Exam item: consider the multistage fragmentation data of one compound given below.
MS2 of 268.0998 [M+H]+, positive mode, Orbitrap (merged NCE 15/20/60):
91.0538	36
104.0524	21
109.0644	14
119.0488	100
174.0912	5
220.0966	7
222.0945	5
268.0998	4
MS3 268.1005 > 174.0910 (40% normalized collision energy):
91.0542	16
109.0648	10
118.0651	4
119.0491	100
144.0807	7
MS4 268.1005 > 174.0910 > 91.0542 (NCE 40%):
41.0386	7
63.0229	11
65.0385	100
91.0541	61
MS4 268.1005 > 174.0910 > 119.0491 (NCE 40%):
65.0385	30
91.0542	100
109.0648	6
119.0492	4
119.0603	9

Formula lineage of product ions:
C13H18NO3S+ -(C2H6O2S)-> C11H12NO+ -(C4H5NO)-> C7H7+
C13H18NO3S+ -(C2H6O2S)-> C11H12NO+ -(C3H5N)-> C8H7O+
Chemical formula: C13H17NO3S. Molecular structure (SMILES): CSCCC(NC(=O)c1ccc(C)cc1)C(=O)O.
